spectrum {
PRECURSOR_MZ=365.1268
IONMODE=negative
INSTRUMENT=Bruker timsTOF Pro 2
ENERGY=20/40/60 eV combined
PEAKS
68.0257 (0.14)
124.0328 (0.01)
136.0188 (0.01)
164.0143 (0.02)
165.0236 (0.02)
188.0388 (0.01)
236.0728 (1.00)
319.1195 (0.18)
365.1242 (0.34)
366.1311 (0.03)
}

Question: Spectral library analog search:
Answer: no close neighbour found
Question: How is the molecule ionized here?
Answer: [M+HCOO]-
Question: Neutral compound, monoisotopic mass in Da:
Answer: 320.1285
Question: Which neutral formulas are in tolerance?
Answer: C15H17FN4O3 (+0.4 ppm), C7H19ClF2N8O2 (-0.5 ppm), C11H16N10S (+1.8 ppm), C15H26ClO3P (-6.9 ppm), C23H16N2 (-8.6 ppm); 50 CHNOPSFCl formulas within 10 ppm
Question: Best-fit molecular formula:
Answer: C15H17FN4O3
Question: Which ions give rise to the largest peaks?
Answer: 319.1195 C15H16FN4O3-; 236.0728 C12H11FNO3-; 68.0257 C2H2N3-
Question: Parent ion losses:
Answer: CH2O2 (formic acid from the adduct) to 319.1195
Question: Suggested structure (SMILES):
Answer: COc1cc(C(=O)N2CCC(O)(Cn3ccnn3)C2)ccc1F
